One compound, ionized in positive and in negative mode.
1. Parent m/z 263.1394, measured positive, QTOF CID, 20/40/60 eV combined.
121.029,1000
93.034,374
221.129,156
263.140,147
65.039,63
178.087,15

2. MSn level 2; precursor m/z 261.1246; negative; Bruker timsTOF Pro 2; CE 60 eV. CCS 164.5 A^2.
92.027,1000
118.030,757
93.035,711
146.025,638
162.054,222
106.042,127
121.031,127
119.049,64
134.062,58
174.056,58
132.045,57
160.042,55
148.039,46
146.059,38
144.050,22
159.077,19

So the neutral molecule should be 262.1321 from 263.1394 as [M+H]+, 262.1319 from 261.1246 as [M-H]-.
Formula	C14H18N2O3
Fragments	from the [M-H]- precursor, 162.054 C9H8NO2-, 146.025 C8H4NO2-, 118.030 C7H4NO-, 93.035 C6H5O-, 92.027 C6H4O-
Smiles	CC(=O)N1CCCN(C(=O)c2cccc(O)c2)CC1
